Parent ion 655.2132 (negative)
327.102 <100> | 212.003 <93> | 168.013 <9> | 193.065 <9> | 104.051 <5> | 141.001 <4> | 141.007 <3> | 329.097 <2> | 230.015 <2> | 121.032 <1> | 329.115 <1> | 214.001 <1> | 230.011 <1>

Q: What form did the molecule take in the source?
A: [2M-H]-
Q: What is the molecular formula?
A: C14H20N2O5S
Q: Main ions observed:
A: 327.102 C14H19N2O5S-, 212.003 C8H6NO4S-, 193.065 C6H13N2O3S-, 168.013 C7H6NO2S-, 104.051 C7H6N-
Q: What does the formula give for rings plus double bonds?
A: 6
Q: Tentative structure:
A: CC1(C)CN(S(=O)(=O)NCc2cccc(C(=O)O)c2)CCO1
Q: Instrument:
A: Bruker timsTOF Pro 2
Q: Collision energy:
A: 20/40/60 eV combined
Q: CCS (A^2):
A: 239.6
